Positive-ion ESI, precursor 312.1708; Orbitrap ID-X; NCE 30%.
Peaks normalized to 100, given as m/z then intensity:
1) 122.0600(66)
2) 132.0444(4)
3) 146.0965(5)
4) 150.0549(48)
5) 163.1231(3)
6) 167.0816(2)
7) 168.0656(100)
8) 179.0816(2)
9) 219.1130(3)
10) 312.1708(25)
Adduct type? [M+H]+
Empirical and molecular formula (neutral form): C18H21N3O2
What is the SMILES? CCOc1cccnc1C(=O)N1CCC(Cc2ccncc2)C1
